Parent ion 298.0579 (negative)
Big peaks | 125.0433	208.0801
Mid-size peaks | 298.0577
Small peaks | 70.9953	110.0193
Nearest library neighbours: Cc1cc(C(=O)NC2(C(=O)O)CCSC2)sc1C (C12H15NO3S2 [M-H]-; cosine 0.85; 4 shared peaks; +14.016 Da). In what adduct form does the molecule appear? [M-H]-. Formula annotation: C13H17NO3S2. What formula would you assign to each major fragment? 208.0801 C11H14NOS-, 125.0433 C7H9S-, 110.0193 C6H6S-. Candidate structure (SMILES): CCc1sc(C(=O)NC2(C(=O)O)CCSC2)cc1C. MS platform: Bruker timsTOF Pro 2. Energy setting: 20/40/60 eV combined. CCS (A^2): 176.5.
